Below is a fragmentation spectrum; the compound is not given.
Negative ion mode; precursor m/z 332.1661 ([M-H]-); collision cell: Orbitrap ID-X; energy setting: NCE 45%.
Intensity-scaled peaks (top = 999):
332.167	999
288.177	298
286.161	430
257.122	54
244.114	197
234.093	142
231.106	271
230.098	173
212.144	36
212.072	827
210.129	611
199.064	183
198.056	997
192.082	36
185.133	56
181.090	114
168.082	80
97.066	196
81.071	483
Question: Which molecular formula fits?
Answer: C22H23NO2
Question: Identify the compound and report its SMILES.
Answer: C(C)CCc1c(O)cc(-c2ccccc2)n(Cc2ccccc2)c1=O
